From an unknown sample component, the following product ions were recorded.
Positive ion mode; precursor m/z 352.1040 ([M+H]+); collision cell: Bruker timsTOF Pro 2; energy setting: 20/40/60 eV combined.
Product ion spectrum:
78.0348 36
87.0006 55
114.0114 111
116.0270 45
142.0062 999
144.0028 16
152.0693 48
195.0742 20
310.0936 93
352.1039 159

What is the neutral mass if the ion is [M+H]+? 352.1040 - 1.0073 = 351.0967 Da.
Exam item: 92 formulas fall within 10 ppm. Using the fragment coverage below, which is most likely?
C14H17ClF3N3O2 +1.7 ppm, 100%
C11H14N9O3P +2.9 ppm, 100%
C14H14FN5O5 -3.3 ppm, 100%
NOTE: C14H17ClF3N3O2 and C11H14N9O3P tie on coverage -> reporting C14H17ClF3N3O2 (+1.7 ppm, RDBE 6)
Assign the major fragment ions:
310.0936 C12H16ClF3N3O+, loss of ketene (C2H2O)
152.0693 C6H9F3N+, loss of C8H9ClN2O2
Annotation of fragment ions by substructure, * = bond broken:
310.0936 *N1CC(NC(=O)c2cc(Cl)cn2C)CCC1C(F)(F)F
152.0693 *C1CCC(C(F)(F)F)N(*)C1
Hence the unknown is CC(=O)N1CC(NC(=O)c2cc(Cl)cn2C)CCC1C(F)(F)F, corresponding to C14H17ClF3N3O2.
